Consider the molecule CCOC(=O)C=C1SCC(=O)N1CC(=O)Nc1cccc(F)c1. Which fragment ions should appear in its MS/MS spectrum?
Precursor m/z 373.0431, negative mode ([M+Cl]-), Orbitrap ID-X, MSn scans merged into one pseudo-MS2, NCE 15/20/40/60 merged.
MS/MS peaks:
337.0659(1.00) [C15H14FN2O4S-], 226.0177(0.61) [C9H8NO4S-], 263.0834(0.38) [C13H12FN2O3-], 217.0414(0.31) [C11H6FN2O2-], 112.0397(0.25) [C5H6NO2-], 153.9966(0.24) [C6H4NO2S-], 129.9968(0.21) [C4H4NO2S-], 186.0227(0.19) [C7H8NO3S-], 206.0619(0.12), 151.9810(0.11) [C6H2NO2S-], 291.0242(0.10) [C13H8FN2O3S-], 189.0460(0.09)
